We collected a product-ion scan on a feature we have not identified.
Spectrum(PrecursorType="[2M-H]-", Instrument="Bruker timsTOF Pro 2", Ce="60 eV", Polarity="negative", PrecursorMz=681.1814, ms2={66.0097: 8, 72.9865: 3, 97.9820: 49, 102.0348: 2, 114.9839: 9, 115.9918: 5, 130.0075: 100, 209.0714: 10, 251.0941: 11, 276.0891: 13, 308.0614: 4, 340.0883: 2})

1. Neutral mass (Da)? 341.0946
2. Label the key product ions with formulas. 308.0614 C15H10N5OS-, 130.0075 C3H4N3OS-, 115.9918 C2H2N3OS-, 97.9820 C2N3S-
3. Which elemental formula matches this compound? C16H15N5O2S
4. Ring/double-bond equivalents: 12
5. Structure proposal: COc1nnc(NC(=O)NC(c2ccccc2)c2ccncc2)s1
